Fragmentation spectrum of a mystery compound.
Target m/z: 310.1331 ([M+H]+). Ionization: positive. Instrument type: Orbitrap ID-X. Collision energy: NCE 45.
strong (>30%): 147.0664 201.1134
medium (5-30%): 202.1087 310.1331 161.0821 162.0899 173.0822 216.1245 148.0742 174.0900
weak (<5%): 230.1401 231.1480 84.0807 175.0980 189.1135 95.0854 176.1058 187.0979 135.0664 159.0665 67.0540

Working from [M+H]+: M = 310.1331 - 1.0073 = 309.1258 Da.
16 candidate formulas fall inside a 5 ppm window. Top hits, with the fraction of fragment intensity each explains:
C13H19N5O2S -0.4 ppm, 100%
C11H13F2N9 -1.2 ppm, 97%
C13H16F5N3 -2.0 ppm, 40%
C8H14F3N9O -4.9 ppm, 52%
m/z 230.1401 is explained by C13H19N5O2S as C12H16N5+; no subformula of C11H13F2N9 matches it.
C13H19N5O2S was retained as the molecular formula: -0.4 ppm, RDBE 7, best fragment agreement.
Fragment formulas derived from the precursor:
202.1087 C10H12N5+, loss of C3H8O2S
201.1134 C11H13N4+, loss of C2H7NO2S
162.0899 C8H10N4+, loss of C5H10NO2S
161.0821 C8H9N4+, loss of C5H11NO2S
147.0664 C7H7N4+, loss of C6H13NO2S
Structural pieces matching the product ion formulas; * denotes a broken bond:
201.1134 *C1CCN(c2ncnc3[nH]ccc23)CC1
Structure: CN(C1CCN(c2ncnc3[nH]ccc23)CC1)S(C)(=O)=O (C13H19N5O2S).
